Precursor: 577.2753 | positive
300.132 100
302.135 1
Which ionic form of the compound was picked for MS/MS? [2M+Na]+. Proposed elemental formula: C14H19N3O3. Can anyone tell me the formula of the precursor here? C28H38N6NaO6+. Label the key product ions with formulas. 300.132 C14H19N3NaO3+. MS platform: Bruker timsTOF Pro 2. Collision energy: 40 eV. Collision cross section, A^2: 235.4.
